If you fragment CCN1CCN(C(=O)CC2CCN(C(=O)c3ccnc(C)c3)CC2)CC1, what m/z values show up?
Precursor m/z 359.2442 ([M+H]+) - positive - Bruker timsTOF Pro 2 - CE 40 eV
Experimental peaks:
# mass,Int.,Annotation
72.081,9,C4H10N+
92.050,15,C6H6N+
113.108,9,C6H13N2+
115.123,100,C6H15N2+
120.045,59,C7H6NO+
201.103,19,C12H13N2O+
245.129,10,C14H17N2O2+
359.243,15,C20H31N4O2+
CCS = 184.5
